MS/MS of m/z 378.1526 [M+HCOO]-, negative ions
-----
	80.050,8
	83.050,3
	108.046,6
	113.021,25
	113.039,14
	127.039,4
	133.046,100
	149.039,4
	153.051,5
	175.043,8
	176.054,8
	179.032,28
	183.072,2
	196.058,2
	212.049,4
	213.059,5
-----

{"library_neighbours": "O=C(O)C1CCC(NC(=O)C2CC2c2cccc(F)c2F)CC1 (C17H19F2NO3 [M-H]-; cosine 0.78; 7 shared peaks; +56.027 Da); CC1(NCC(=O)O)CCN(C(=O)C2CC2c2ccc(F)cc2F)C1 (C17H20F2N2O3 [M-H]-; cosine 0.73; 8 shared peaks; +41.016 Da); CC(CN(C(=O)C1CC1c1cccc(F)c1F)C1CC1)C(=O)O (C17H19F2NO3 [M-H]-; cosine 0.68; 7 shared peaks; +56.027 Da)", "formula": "C19H21F2NO2", "precursor_ion": "C20H22F2NO4-", "fragments": "179.032 C10H5F2O-; 133.046 C9H6F-; 113.021 C6H3F2-", "groups": "amide, benzene ring, aryl fluoride", "smiles": "O=C(NC1C2CCOC2C12CCC2)C1CC1c1cccc(F)c1F", "instrument": "Bruker timsTOF Pro 2", "collision_energy": "60 eV", "ccs": "191.5"}
